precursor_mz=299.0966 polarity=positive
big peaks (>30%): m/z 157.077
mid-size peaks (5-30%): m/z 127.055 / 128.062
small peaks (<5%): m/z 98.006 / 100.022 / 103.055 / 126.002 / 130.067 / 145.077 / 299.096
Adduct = [M+H]+
Candidate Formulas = C15H14N4OS (+1.6 ppm), C14H16ClFN2O2 (+3.0 ppm), C9H16ClF5N2O (+7.4 ppm); 46 CHNOPSFCl formulas within 10 ppm
Formula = C15H14N4OS
Precursor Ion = C15H15N4OS+
Fragments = 157.077 C10H9N2+, 145.077 C9H9N2+, 100.022 C4H6NS+
Groups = amide, benzene ring, pyrazole, thiazole
Name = 2-methyl-N-{[4-(1H-pyrazol-5-yl)phenyl]methyl}-1,3-thiazole-5-carboxamide
Smiles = Cc1ncc(C(=O)NCc2ccc(-c3ccn[nH]3)cc2)s1
Instrument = Bruker timsTOF Pro 2
Collision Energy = 20/40/60 eV combined
Ccs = 175.1
